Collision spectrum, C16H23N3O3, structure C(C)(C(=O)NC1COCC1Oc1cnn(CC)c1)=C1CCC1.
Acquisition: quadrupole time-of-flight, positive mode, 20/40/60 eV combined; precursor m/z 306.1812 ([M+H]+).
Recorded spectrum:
strong (>30%): 79.055 [C6H7+] 81.070 [C6H9+] 109.065 [C7H9O+]
medium (5-30%): 77.039 [C6H5+] 178.123 [C11H16NO+] 306.182 [C16H24N3O3+]
weak (<5%): 150.091 [C9H12NO+] 198.125 [C9H16N3O2+]
CCS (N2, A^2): 172.7
